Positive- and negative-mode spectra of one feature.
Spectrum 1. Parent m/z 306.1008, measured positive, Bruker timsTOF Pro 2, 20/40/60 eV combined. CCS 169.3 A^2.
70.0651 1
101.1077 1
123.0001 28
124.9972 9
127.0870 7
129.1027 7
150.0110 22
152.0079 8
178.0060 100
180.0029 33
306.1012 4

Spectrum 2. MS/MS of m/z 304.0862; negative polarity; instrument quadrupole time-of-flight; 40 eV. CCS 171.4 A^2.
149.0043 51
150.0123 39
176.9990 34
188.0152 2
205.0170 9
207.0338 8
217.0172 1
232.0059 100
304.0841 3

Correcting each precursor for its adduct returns 305.0935 from 306.1008 as [M+H]+, 305.0935 from 304.0862 as [M-H]-.
Molecular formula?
C15H16ClN3O2
Annotated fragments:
from the [M+H]+ precursor, 178.0060 C9H5ClNO+; 150.0110 C8H5ClN+; 129.1027 C6H13N2O+; 127.0870 C6H11N2O+
Write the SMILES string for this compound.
CN1CCCN(C(=O)c2cc3cc(Cl)ccc3[nH]2)CC1=O
